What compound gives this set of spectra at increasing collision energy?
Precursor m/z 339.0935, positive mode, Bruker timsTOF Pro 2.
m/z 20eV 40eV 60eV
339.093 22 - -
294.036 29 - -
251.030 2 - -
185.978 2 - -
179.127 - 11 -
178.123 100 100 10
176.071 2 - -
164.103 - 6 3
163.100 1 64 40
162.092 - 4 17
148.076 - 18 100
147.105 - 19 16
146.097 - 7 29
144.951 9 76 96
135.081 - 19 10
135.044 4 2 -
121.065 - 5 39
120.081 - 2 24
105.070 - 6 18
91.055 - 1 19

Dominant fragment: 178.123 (C11H16NO+) at low energy, 148.076 (C9H10NO+) at high energy.
Which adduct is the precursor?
[M+H]+
Which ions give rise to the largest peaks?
294.036 C14H13ClNO2S+, 178.123 C11H16NO+, 162.092 C10H12NO+, 148.076 C9H10NO+, 147.105 C10H13N+, 146.097 C10H12N+, 144.951 C5H2ClOS+, 135.081 C9H11O+
Molecular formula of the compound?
C16H19ClN2O2S
SMILES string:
COc1ccc(C(CN(C)C)NC(=O)c2sccc2Cl)cc1
Annotated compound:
3-chloro-N-[2-(dimethylamino)-1-(4-methoxyphenyl)ethyl]thiophene-2-carboxamide
